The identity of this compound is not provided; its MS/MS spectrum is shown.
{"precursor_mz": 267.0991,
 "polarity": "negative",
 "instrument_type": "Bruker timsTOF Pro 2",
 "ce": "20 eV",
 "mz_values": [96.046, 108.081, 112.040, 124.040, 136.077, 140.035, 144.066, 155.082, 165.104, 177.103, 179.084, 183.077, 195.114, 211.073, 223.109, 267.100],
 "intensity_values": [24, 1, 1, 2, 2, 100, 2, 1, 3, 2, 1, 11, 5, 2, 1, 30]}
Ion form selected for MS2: [M-H]-. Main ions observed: 183.077 C8H11N2O3-, 140.035 C6H6NO3-, 96.046 C5H6NO-. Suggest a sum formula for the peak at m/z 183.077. C8H11N2O3-. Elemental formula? C12H16N2O5. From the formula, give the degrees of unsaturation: 6. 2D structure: O=C(c1ncoc1CC)N1CCOC(CC(=O)O)C1.
